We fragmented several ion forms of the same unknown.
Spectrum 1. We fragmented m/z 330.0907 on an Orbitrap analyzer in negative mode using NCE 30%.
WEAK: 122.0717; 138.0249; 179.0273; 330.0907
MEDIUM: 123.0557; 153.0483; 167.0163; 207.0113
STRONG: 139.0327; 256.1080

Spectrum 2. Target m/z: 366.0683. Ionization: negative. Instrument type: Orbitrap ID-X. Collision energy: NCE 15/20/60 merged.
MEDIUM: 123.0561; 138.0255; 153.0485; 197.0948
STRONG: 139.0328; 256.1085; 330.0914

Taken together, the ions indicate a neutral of 331.0980 from 330.0907 as [M-H]-, 331.0989 from 366.0683 as [M+Cl]-.
- Give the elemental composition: C16H17N3O3S
- Which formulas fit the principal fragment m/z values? from the [M+Cl]- precursor, 330.0914 C16H16N3O3S-, 153.0485 C7H9N2S-, 138.0255 C6H6N2S-
- Top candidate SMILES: COC(=O)c1cccc(NC(=O)CSc2cc(C)nc(C)n2)c1
